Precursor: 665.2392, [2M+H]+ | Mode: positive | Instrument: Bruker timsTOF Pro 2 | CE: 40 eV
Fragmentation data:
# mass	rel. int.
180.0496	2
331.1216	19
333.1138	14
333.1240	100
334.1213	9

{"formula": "C15H16F4N2O2", "smiles": "CC(=O)Nc1ccc(F)c(C(=O)N2CCCC(C(F)(F)F)C2)c1"}
